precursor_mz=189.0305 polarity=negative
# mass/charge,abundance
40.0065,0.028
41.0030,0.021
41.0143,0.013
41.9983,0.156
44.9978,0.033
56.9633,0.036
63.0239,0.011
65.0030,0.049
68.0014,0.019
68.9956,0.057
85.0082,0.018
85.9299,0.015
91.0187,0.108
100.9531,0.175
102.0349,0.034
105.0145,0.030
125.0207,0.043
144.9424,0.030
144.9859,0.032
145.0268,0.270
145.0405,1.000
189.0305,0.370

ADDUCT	[M-H]-
NEUTRAL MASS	190.0378
FORMULA	C9H6N2O3
GROUPS	carboxylic acid; benzene ring
SMILES	O=C(O)c1ccc(-c2ncno2)cc1
INSTRUMENT	Orbitrap ID-X, MSn scans merged into one pseudo-MS2
COLLISION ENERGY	NCE 20/30/40/60 merged
